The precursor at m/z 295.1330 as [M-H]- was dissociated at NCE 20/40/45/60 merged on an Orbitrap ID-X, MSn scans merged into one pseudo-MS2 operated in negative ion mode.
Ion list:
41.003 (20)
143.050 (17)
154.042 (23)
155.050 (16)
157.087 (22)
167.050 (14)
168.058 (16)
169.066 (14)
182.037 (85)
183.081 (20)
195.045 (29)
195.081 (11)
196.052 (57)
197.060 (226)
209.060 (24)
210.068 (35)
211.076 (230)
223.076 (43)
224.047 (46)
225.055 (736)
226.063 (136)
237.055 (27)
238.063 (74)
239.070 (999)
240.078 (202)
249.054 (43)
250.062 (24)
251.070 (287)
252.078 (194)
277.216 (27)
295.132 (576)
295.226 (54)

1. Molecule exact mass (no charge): 296.1412
2. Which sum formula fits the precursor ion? C19H19O3-
3. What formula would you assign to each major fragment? 240.078 C15H12O3-; 239.070 C15H11O3-; 226.063 C14H10O3-; 225.055 C14H9O3-; 211.076 C14H11O2-; 197.060 C13H9O2-; 196.052 C13H8O2-; 182.037 C12H6O2-
4. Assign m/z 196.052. C13H8O2-
5. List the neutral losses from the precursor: C4H8 (butene) to 239.070
6. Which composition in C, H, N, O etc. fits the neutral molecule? C19H20O3
7. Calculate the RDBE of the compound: 10
8. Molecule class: Organoheterocyclic compounds > Benzofurans > Dibenzofurans
9. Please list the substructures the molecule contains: phenol, benzene ring, furan, prenyl
10. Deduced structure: CC(C)=CCc1c(O)cc2oc3cc(C)cc(O)c3c2c1C
